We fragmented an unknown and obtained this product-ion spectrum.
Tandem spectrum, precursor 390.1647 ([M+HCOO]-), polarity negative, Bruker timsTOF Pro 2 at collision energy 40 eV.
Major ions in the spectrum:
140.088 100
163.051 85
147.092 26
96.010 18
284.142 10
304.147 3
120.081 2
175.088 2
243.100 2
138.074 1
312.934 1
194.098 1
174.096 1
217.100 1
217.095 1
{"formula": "C16H22F3N3O2", "smiles": "O=C(CCc1nc(C2CC2)no1)NC1CCCCC1CC(F)(F)F"}
